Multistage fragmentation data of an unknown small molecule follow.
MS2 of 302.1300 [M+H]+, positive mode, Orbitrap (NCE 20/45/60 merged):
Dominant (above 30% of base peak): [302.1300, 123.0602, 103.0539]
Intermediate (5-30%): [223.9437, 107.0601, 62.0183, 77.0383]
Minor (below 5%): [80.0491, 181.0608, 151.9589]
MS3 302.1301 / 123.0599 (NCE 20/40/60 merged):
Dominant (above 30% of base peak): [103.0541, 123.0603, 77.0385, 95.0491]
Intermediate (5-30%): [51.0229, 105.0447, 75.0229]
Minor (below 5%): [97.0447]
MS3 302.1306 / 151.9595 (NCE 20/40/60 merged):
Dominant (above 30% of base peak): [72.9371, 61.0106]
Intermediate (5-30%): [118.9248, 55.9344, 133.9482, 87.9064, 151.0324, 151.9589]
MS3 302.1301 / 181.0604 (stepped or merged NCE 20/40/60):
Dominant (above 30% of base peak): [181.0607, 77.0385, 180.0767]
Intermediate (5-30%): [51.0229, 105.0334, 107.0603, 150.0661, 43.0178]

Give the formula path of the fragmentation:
C16H17FN3O2+, minus C8H9N3O2 gives C8H8F+
formula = C16H16FN3O2
smiles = c1cc(CCNC(=O)c2cc3c(nn2)CCOC3)ccc1F
